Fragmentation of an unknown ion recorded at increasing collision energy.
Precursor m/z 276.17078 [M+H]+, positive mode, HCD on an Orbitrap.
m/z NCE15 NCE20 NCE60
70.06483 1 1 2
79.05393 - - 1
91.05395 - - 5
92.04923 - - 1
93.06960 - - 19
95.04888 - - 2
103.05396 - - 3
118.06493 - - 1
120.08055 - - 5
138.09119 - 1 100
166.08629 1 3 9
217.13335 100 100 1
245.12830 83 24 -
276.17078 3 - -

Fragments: 245.12830 C14H17N2O2+, 217.13335 C13H17N2O+
Formula: C15H21N3O2
Smiles: CNC(=O)C1CCCN1C(=O)c1ccc(C(C)C)cn1
